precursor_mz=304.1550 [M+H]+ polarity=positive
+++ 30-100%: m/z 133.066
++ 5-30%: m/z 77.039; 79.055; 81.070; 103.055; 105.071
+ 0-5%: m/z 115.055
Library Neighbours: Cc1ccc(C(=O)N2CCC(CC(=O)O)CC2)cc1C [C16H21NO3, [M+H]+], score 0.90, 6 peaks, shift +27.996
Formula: C17H21NO4
Fragments: 133.066 C9H9O+; 81.070 C6H9+; 79.055 C6H7+
Diagnostic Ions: 77.039 = phenyl
Smiles: O=C(Cc1ccc2c(c1)CCO2)NC1CCC(C(=O)O)CC1
Name: 4-[2-(2,3-dihydro-1-benzofuran-5-yl)acetamido]cyclohexane-1-carboxylic acid
Instrument: Bruker timsTOF Pro 2
Collision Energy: 60 eV
Ccs: 180.2
